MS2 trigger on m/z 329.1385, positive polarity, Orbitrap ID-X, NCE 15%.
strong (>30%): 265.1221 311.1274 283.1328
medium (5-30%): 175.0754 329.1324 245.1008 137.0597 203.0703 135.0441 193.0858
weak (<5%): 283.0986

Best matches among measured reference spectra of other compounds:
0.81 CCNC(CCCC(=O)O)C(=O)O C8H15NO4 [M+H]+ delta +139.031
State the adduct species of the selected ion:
[M+H]+
What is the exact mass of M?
328.1311
Candidate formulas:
C19H20O5 (+0.5 ppm), C10H14F2N10O (-2.4 ppm), C11H24N2O7S (+2.4 ppm); 25 CHNOPSFCl formulas within 5 ppm
Q: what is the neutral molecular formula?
C19H20O5
Signature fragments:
135.0441 = methylenedioxybenzyl or methoxybenzoyl
Total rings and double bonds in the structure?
10
So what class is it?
Phenylpropanoids and polyketides / Stilbenes
SMILES:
COc1ccc(C(=O)C(CCC(=O)O)c2ccc(OC)cc2)cc1
